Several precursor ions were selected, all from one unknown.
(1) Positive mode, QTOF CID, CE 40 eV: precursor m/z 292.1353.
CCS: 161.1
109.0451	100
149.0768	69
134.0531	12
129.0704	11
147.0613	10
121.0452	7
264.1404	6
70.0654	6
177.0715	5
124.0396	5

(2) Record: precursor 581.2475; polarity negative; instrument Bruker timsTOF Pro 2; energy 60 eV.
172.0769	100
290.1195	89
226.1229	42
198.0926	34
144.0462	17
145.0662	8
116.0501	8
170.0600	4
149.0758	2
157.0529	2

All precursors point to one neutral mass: 291.1280 from 292.1353 as [M+H]+, 291.1274 from 581.2475 as [2M-H]-.
{"formula": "C16H18FNO3", "fragments": "from the [2M-H]- precursor, 290.1195 C16H17FNO3-; 226.1229 C15H16NO-; 198.0926 C13H12NO-; 172.0769 C11H10NO-; 145.0662 C10H9O-", "smiles": "O=C(O)C1CCN(C(=O)C2(Cc3ccccc3F)CC2)C1"}
